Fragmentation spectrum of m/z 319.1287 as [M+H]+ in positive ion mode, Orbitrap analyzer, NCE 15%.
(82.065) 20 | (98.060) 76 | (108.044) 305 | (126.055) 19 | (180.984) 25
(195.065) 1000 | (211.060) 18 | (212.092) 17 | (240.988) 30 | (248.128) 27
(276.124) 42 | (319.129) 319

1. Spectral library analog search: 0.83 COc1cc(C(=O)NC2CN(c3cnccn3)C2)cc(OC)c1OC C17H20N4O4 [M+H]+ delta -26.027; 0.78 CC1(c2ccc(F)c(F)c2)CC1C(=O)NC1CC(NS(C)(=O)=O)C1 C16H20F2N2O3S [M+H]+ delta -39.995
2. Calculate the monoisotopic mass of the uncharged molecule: 318.1216
3. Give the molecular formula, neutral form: C16H18N2O5
4. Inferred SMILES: COc1cc(C(=O)Nc2onc3c2CCC3)cc(OC)c1OC
